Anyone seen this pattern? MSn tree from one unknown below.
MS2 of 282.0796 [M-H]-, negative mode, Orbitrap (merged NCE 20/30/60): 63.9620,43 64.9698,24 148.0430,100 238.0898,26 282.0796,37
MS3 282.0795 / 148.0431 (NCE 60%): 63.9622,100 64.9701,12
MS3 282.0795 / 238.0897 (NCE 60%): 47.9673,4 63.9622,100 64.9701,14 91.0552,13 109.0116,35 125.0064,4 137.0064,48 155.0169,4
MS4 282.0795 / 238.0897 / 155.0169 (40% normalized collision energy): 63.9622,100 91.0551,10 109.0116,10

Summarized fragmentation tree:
C13H16NO4S-, minus C8H6O2 gives C5H10NO2S-
C13H16NO4S-, minus CO2 gives C12H16NO2S-, minus C5H9N gives C7H7O2S-
FORMULA: C13H17NO4S
SMILES: Cc1ccc(C(=O)O)cc1S(=O)(=O)N1CCCCC1
